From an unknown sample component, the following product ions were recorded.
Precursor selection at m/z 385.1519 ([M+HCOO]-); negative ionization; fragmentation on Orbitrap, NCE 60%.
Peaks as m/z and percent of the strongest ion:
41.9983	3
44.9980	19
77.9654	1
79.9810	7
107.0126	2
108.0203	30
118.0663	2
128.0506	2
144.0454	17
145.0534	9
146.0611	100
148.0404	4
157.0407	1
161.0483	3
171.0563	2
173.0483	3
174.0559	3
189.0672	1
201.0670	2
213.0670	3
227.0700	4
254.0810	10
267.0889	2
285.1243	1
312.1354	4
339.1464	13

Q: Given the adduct [M+HCOO]-, what is the neutral mass? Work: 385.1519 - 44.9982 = 340.1537 Da.
Within 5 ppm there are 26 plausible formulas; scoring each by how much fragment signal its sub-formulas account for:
C18H20N4O3 +0.5 ppm, 97%
C16H22F2N4S +1.1 ppm, 95%
C11H20N10OS -1.6 ppm, 96%
C12H21N8O2P +3.5 ppm, 92%
C11H17FN10O2 +5.0 ppm, 92%
We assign C18H20N4O3, which fits the MS/MS peaks best (+0.5 ppm; RDBE = 11).
Fragment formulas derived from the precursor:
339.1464 C18H19N4O3-, loss of formic acid from the adduct (CH2O2)
312.1354 C17H18N3O3-, loss of C2H3NO2
173.0483 C10H7NO2-, loss of C9H14N3O3
161.0483 C9H7NO2-, loss of C10H14N3O3
148.0404 C8H6NO2-, loss of C11H15N3O3
146.0611 C9H8NO-, loss of C10H13N3O4
145.0534 C9H7NO-, loss of C10H14N3O4
144.0454 C9H6NO-, loss of C10H15N3O4
108.0203 C4H2N3O-, loss of C15H19NO4
Everything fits O=C1CCc2cc(C(=O)Nc3cnn(CC4CCCO4)c3)ccc2N1, a C18H20N4O3 molecule.
Stereochemistry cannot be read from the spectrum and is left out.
